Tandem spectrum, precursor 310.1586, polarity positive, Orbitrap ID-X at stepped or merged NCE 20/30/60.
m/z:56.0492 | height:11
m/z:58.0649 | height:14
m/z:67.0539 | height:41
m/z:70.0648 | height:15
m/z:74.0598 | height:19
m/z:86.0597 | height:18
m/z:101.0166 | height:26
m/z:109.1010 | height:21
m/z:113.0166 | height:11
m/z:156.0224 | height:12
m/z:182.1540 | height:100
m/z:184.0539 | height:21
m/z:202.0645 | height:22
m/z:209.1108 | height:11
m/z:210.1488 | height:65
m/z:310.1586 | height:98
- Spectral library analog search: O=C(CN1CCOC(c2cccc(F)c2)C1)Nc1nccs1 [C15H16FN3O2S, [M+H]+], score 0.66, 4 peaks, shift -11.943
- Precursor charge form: [M+H]+
- State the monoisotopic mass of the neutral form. 309.1511
- Which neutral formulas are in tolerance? C15H23N3O2S (+0.7 ppm), C10H24ClN7S (+3.5 ppm), C12H21F2N3O4 (+4.2 ppm), C12H21F6NO (-4.6 ppm); 13 CHNOPSFCl formulas within 5 ppm
- Predicted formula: C15H23N3O2S
- Assign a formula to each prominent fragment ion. 210.1488 C12H20NO2+; 202.0645 C7H12N3O2S+; 182.1540 C11H20NO+; 101.0166 C3H5N2S+; 67.0539 C5H7+
- What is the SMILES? O=C(CN1CCOC2(CCCCCC2)C1)Nc1nccs1
